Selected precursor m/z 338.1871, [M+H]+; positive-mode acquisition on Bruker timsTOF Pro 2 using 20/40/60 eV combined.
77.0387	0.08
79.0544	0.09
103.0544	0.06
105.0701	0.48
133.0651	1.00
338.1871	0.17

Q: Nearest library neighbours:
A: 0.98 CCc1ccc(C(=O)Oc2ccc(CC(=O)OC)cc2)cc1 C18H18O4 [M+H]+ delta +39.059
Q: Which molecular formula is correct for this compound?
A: C20H23N3O2
Q: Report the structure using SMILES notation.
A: Cc1cccc(C(=O)N2CCC(C(=O)Nc3cccnc3)CC2)c1C
Q: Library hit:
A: 1-(2,3-dimethylbenzoyl)-N-(pyridin-3-yl)piperidine-4-carboxamide
